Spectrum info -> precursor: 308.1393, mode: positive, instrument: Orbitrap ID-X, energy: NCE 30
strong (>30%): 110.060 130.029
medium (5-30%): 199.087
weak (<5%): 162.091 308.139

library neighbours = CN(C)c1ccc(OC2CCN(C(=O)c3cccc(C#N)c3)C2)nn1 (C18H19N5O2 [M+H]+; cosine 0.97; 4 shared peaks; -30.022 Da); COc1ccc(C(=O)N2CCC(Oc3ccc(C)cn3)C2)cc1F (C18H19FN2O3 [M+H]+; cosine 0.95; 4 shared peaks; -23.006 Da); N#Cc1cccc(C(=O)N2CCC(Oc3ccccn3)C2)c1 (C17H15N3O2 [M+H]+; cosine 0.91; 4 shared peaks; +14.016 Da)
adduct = [M+H]+
formula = C18H17N3O2
smiles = Cc1cccc(OC2CCN(C(=O)c3ccc(C#N)cc3)C2)n1
